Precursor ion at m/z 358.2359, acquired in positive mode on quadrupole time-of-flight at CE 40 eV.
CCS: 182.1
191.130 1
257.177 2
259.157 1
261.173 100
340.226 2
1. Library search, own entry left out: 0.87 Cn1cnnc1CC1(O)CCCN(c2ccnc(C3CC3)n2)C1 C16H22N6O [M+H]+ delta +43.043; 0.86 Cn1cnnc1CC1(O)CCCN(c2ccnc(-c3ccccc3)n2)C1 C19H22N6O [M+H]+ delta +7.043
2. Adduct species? [M+H]+
3. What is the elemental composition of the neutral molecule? C18H27N7O
4. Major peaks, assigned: 261.173 C14H21N4O+
5. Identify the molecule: 3-[(4-methyl-4H-1,2,4-triazol-3-yl)methyl]-1-[2-(piperidin-1-yl)pyrimidin-4-yl]piperidin-3-ol
6. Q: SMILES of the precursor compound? Cn1cnnc1CC1(O)CCCN(c2ccnc(N3CCCCC3)n2)C1
